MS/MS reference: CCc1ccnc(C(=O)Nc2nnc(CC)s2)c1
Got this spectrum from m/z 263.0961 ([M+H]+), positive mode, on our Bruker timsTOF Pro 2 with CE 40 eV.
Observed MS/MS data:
tall (> 30 %) | 106.066
medium (5–30 %) | 79.055; 77.040
short (≤ 5 %) | 124.076
